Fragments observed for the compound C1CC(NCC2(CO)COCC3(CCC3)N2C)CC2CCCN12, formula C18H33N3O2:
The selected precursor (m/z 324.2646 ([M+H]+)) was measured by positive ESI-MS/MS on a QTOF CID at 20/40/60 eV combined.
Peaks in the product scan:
	pic 96.0813 intensité 4 C6H10N+
	pic 98.0971 intensité 10 C6H12N+
	pic 100.0764 intensité 5 C5H10NO+
	pic 110.0972 intensité 3 C7H12N+
	pic 112.1127 intensité 2 C7H14N+
	pic 124.1131 intensité 20 C8H14N+
	pic 128.1076 intensité 5 C7H14NO+
	pic 154.1233 intensité 2 C9H16NO+
	pic 184.1344 intensité 59 C10H18NO2+
	pic 324.2654 intensité 100 C18H34N3O2+
Ion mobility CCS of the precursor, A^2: 177.9
